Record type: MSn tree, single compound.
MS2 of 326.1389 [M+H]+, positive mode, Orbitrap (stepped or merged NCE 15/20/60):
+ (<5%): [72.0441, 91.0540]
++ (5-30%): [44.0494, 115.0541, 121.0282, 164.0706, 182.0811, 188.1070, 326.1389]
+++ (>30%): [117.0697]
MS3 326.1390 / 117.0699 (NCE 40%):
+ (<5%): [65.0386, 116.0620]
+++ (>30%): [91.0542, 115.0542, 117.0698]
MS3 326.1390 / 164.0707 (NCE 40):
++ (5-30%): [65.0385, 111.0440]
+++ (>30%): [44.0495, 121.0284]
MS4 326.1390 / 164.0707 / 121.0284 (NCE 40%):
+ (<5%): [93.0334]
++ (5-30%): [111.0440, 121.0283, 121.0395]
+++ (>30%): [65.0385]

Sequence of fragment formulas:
C19H20NO4+, minus C10H11NO4 gives C9H9+
C19H20NO4+, minus C10H10O2 gives C9H10NO2+, minus C2H5N gives C7H5O2+
FORMULA	C19H19NO4
SMILES	O=C(O)c1ccc(OCCNC(=O)C2CCc3ccccc32)cc1
